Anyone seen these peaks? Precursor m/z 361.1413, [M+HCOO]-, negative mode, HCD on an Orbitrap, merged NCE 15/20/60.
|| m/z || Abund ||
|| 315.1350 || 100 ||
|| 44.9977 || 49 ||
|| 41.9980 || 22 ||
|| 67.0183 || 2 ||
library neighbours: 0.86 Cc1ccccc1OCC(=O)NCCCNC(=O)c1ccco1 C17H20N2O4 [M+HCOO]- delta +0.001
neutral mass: 316.1423
candidate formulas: C10H17F5N6 (-1.2 ppm), C17H20N2O4 (+2.5 ppm), C15H22F2N2OS (+3.2 ppm); 22 CHNOPSFCl formulas within 5 ppm
formula: C17H20N2O4
neutral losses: CH2O2 (formic acid from the adduct) to 315.1350
diagnostic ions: 41.9980 = cyanate
smiles: CCCOc1cccc(C(=O)NCCNC(=O)c2ccco2)c1
